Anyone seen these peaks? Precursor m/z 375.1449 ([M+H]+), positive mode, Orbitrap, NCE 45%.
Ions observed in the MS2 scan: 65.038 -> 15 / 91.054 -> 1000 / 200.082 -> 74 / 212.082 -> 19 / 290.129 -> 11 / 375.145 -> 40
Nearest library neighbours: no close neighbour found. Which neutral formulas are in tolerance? C21H18N4O3 (-0.7 ppm), C18H24F2O4S (+3.4 ppm), C16H27ClF3O2P (-3.5 ppm), C14H29ClFN2O2PS (+4.4 ppm); 52 CHNOPSFCl formulas within 5 ppm. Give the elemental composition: C21H18N4O3. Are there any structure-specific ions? 91.054 = benzyl/tropylium. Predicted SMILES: Cc1ccccc1-n1ncc2c(=O)n(CC(=O)OCc3ccccc3)cnc21.
